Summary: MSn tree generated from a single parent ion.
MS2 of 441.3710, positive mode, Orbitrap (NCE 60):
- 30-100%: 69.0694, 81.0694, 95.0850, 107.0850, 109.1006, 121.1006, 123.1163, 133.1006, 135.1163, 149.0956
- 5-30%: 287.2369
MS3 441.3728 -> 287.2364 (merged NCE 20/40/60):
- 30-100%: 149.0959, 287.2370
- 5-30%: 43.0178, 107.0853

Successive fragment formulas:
C30H49O2+ -(C10H18O)-> C20H31O+
1. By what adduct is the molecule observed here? [M+H]+
2. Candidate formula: C30H48O2
3. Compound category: Lipids and lipid-like molecules / Prenol lipids
4. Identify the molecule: neoilexonol
5. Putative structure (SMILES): CC1CCC2(C)CCC3(C)C(=CC(=O)C4C5(C)CCC(O)C(C)(C)C5CCC43C)C2C1C
6. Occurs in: Ilex goshiensis, Ilex buergeri
